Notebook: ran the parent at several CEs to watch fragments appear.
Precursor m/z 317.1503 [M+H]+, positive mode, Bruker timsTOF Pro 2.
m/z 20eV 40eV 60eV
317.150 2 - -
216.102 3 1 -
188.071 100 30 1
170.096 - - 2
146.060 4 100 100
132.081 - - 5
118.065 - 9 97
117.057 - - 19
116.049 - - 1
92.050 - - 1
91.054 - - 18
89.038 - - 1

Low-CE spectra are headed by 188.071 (C11H10NO2+); high-CE spectra are headed by 146.060 (C9H8NO+).
- Key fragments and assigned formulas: 188.071 C11H10NO2+; 146.060 C9H8NO+; 118.065 C8H8N+; 117.057 C8H7N+; 91.054 C7H7+
- State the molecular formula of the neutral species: C17H20N2O4
- Tentative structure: c12cc(C(=O)N3CCCC3C(=O)OC)ccc1N(C(C)=O)CC2
